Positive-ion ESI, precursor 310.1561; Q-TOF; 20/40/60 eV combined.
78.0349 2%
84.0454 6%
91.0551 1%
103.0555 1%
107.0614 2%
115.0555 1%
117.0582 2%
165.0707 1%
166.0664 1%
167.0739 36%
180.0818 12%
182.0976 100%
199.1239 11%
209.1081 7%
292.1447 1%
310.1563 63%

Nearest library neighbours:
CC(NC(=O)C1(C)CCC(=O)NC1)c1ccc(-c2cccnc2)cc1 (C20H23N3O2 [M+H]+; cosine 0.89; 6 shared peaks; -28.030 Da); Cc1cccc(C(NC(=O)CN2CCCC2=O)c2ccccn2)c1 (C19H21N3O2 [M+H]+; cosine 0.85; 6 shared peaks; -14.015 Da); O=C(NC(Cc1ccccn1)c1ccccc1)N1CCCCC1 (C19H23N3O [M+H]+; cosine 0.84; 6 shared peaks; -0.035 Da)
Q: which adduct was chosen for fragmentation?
[M+H]+
Molecular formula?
C18H19N3O2
Precursor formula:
C18H20N3O2+
Structure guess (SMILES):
O=C1CCC(C(=O)NC(Cc2ccccc2)c2ccccn2)N1
Compound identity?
(2R)-5-oxo-N-[2-phenyl-1-(pyridin-2-yl)ethyl]pyrrolidine-2-carboxamide
